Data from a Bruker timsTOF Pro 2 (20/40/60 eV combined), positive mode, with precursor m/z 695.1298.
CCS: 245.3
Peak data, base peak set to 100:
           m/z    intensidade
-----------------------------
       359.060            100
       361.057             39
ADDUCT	[2M+Na]+
FORMULA	C16H17ClN2O2S
PRECURSOR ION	C32H34Cl2N4NaO4S2+
RDBE	9
